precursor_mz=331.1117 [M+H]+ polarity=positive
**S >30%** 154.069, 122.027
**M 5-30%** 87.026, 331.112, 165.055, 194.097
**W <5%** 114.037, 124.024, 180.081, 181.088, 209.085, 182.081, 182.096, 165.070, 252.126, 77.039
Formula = C17H18N2O3S
Rdbe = 10
Smiles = CN(CC(=O)Nc1ccc2c(c1)Cc1ccccc1-2)S(C)(=O)=O
Instrument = Bruker timsTOF Pro 2
Collision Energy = 20/40/60 eV combined
Ccs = 180.7
